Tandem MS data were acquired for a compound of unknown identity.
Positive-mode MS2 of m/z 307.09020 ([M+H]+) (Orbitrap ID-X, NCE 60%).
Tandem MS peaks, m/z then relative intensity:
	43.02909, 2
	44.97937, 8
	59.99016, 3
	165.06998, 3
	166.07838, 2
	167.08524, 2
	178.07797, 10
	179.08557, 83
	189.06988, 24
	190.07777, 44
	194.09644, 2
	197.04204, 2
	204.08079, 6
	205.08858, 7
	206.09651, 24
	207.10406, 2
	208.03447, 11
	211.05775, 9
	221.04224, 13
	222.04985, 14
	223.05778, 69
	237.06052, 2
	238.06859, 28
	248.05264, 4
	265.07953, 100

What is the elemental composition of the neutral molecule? C18H14N2OS
Please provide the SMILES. CC(=O)Nc1nc(-c2ccc3c(c2)Cc2ccccc2-3)cs1
